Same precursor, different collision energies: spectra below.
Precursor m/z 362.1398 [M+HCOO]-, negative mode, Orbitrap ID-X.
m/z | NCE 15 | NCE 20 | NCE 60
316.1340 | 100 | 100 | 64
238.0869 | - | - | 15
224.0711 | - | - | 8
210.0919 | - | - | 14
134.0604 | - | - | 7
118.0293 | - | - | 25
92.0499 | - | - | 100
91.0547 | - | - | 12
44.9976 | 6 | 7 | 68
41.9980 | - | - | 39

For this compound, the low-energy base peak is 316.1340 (C21H18NO2-) and the high-energy base peak is 92.0499 (C6H6N-).
{"fragments": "316.1340 C21H18NO2-, 238.0869 C15H12NO2-, 210.0919 C14H12NO-, 118.0293 C7H4NO-, 92.0499 C6H6N-, 91.0547 C7H7-, 41.9980 CNO-", "formula": "C21H19NO2", "smiles": "Cc1ccc(C(=O)Nc2cccc(C(O)c3ccccc3)c2)cc1", "name": "N-{3-[hydroxy(phenyl)methyl]phenyl}-4-methylbenzamide"}
